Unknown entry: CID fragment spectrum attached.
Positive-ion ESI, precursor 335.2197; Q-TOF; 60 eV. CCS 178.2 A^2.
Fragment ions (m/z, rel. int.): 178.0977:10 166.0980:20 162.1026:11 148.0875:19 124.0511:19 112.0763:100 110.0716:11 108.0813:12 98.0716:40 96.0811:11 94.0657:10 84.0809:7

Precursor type [M+H]+; M(neutral) = 335.2197 - 1.0073 = 334.2124 Da.
Mass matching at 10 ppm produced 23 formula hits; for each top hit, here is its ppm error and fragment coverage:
C16H26N6O2 +2.1 ppm, 100%
C11H24F2N10 -8.7 ppm, 89%
C14H25F3N6 +9.4 ppm, 89%
Most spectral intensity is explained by C16H26N6O2; it sits at +2.1 ppm with RDBE 7.
Major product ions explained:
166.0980 C8H12N3O+, loss of C8H15N3O
148.0875 C8H10N3+, loss of C8H17N3O2
124.0511 C5H6N3O+, loss of C11H21N3O
112.0763 C6H10NO+, loss of C10H17N5O
98.0716 C4H8N3+, loss of C12H19N3O2
Suggested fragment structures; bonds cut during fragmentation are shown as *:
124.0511 *C(*)(O)Cc1nncn1C
98.0716 *Cc1nncn1C
The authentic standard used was 3-[(4-methyl-4H-1,2,4-triazol-3-yl)methyl]-1-{[3-(2-methylpropyl)-1,2,4-oxadiazol-5-yl]methyl}piperidin-3-ol, C16H26N6O2, SMILES CC(C)Cc1noc(CN2CCCC(O)(Cc3nncn3C)C2)n1.
